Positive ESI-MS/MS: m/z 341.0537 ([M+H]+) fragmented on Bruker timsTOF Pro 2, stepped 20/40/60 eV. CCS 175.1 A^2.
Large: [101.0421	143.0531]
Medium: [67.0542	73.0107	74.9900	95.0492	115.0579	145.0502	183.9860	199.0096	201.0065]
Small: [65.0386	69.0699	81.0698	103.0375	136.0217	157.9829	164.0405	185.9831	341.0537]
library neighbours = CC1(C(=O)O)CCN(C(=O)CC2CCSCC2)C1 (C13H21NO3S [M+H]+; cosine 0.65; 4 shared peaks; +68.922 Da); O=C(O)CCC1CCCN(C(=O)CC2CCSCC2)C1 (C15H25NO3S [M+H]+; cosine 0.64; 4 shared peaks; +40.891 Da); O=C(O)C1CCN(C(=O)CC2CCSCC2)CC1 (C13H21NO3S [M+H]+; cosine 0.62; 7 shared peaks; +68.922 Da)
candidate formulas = C14H13ClN2O6 (+0.6 ppm), C15H17ClN2OS2 (-1.9 ppm), C9H14Cl2N6O4 (+3.1 ppm); 130 CHNOPSFCl formulas within 10 ppm
formula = C15H17ClN2OS2
fragments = 199.0096 C8H8ClN2S+; 143.0531 C7H11OS+; 101.0421 C5H9S+
smiles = CSCC1(CC(=O)N(C)c2nc3cc(Cl)ccc3s2)CC1
